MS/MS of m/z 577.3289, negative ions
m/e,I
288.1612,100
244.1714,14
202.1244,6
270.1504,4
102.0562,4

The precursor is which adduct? [2M-H]-
Identify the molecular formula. C17H23NO3
Annotate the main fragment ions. 288.1612 C17H22NO3-; 244.1714 C16H22NO-; 202.1244 C13H16NO-
Total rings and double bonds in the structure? 7
List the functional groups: carboxylic acid; amide; benzene ring
Candidate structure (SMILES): O=C(O)CCCNC(=O)C1CCC(c2ccccc2)CC1
Any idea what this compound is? 4-[(4-phenylcyclohexyl)formamido]butanoic acid
Instrument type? Bruker timsTOF Pro 2
Which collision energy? 20/40/60 eV combined
CCS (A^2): 247.2
